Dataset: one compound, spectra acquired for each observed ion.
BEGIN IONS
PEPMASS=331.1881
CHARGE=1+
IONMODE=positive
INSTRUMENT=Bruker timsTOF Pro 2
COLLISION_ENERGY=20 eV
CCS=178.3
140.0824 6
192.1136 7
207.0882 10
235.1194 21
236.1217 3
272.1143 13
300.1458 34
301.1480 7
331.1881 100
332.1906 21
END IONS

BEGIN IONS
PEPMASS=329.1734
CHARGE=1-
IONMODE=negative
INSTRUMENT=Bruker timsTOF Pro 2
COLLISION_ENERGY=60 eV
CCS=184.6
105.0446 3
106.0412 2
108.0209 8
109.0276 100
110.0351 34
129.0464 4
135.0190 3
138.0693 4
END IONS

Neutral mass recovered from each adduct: 330.1808 from 331.1881 as [M+H]+, 330.1807 from 329.1734 as [M-H]-.
Q: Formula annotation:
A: C16H22N6O2
Q: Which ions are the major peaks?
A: from the [M+H]+ precursor, 300.1458 C15H18N5O2+, 272.1143 C13H14N5O2+, 235.1194 C11H15N4O2+, 207.0882 C9H11N4O2+, 192.1136 C10H14N3O+
Q: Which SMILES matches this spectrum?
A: CCOc1cc(NC2CC(=O)N(C)C2c2cnn(C)c2C)ncn1
